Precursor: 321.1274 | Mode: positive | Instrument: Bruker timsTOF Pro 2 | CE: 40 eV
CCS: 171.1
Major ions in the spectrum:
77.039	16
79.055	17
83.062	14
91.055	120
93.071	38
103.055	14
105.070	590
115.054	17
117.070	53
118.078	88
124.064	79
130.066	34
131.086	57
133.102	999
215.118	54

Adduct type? [M+H]+. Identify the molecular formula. C16H20N2O3S. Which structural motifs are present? sulfone, benzene ring. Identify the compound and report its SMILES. CC(C)c1ccc(CS(=O)(=O)Cc2nnc(C3CC3)o2)cc1. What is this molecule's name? 2-cyclopropyl-5-({[4-(propan-2-yl)phenyl]methanesulfonyl}methyl)-1,3,4-oxadiazole.
